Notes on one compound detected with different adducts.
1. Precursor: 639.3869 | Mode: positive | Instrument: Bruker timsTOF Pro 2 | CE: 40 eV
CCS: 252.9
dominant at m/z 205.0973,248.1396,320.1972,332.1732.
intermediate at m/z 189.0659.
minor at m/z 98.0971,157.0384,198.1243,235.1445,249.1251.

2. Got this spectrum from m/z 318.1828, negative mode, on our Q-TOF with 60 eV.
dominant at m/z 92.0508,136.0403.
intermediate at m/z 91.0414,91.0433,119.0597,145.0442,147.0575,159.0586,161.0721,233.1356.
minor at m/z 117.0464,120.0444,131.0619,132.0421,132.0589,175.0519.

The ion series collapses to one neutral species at 319.1898 from 639.3869 as [2M+H]+; 319.1901 from 318.1828 as [M-H]-.
{"formula": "C17H25N3O3", "fragments": "from the [M-H]- precursor, 161.0721 C9H9N2O-, 159.0586 C9H7N2O-, 147.0575 C8H7N2O-, 92.0508 C6H6N-, 91.0433 C6H5N-", "name": "1-[3-(3,3-dimethylmorpholine-4-carbonyl)phenyl]-3-(propan-2-yl)urea", "smiles": "CC(C)NC(=O)Nc1cccc(C(=O)N2CCOCC2(C)C)c1"}
